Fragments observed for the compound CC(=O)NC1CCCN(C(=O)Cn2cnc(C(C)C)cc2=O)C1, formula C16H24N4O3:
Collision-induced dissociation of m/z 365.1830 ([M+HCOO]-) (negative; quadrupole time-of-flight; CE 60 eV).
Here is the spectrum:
m/z Int.
82.017 0.49
107.060 0.09
137.070 1.00
139.086 0.14
141.103 0.30
151.087 0.16
160.076 0.10
177.070 0.09
CCS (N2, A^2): 193.2
